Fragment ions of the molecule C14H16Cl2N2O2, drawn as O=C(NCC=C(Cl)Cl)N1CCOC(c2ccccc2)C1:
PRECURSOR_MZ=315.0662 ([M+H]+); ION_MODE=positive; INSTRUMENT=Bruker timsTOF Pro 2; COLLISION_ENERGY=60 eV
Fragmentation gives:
strong (>30%): 77.039 91.055 103.055 118.066 119.074 120.082 128.063 130.066
medium (5-30%): 79.055 82.946 105.070 108.961 117.058 117.071 129.071 131.074
